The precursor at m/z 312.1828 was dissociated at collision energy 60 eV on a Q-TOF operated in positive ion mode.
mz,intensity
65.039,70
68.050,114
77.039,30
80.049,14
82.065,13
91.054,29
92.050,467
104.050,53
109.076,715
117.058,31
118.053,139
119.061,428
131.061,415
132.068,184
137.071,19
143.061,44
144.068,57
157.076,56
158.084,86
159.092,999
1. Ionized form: [M+H]+
2. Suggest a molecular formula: C17H21N5O
3. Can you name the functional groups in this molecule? amide; benzene ring; imidazole; pyrazole
4. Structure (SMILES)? CCC(NC(=O)Cc1c(C)n[nH]c1C)c1nc2ccccc2[nH]1
